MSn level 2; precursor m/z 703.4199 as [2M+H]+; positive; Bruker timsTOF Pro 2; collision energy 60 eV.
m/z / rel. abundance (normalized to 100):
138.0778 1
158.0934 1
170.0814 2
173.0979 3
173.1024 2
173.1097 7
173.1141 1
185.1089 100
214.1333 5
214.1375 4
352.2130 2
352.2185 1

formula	C20H25N5O
fragments	214.1333 C13H16N3+; 185.1089 C12H13N2+
smiles	c1n[nH]cc1C1OCCC1CNCc1c(C)nn(-c2ccccc2)c1C
